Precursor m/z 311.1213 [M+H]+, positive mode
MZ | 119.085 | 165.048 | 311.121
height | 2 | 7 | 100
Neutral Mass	310.1140
Formula	C18H18N2OS
Rdbe	11
Smiles	Cc1ccc(CC(=O)Nc2ccc3sc(C)nc3c2)c(C)c1
Instrument	Orbitrap ID-X
Collision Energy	20% (normalized)
